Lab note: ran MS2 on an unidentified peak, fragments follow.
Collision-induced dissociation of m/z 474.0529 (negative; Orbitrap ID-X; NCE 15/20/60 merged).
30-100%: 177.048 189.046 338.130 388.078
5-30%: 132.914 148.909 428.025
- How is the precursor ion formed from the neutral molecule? [M+Cl]-
- Deduce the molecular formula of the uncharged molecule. C19H19F2N3O3S2
- Inferred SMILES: Cc1nn(CCNC(=O)c2ccccc2S(=O)(=O)C(F)F)c(C)c1-c1ccsc1
